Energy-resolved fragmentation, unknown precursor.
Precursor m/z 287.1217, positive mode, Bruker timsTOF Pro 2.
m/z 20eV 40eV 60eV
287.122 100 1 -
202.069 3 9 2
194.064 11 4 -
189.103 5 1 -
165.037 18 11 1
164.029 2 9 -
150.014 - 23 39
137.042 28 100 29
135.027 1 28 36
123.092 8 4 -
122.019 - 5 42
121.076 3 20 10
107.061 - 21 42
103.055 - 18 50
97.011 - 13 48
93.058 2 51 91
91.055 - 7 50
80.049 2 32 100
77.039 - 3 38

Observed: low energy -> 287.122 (C16H19N2OS+) base peak; high energy -> 80.049 (C5H6N+) base peak.
adduct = [M+H]+
formula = C16H18N2OS
smiles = Cc1ccc(C2CC2C(=O)N(C)Cc2ccncc2)s1
